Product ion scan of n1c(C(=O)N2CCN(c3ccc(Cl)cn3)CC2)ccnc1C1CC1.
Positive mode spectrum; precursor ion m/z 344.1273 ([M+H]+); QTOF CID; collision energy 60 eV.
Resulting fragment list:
- TALL, > 30 %: 119.061 / 92.050
- MEDIUM, 5–30 %: 155.038 / 111.996 / 146.072 / 153.022 / 129.023 / 118.053 / 154.018
- SHORT, ≤ 5 %: 121.077 / 128.027 / 182.049 / 76.019 / 68.050 / 117.045 / 93.045
Collision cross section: 176.1
